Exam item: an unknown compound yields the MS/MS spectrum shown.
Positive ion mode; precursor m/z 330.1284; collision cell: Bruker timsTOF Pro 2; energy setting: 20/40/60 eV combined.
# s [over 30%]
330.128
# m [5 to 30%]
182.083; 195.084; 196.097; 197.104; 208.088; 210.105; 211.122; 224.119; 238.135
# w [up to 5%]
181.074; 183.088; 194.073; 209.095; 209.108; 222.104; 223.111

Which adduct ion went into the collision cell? [M+H]+. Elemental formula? C17H19N3O2S. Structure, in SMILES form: Cc1cc(C)c2ncc(C#N)c(N3CCS(=O)(=O)C(C)C3)c2c1. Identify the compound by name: 6,8-dimethyl-4-(2-methyl-1,1-dioxo-1lambda6-thiomorpholin-4-yl)quinoline-3-carbonitrile.
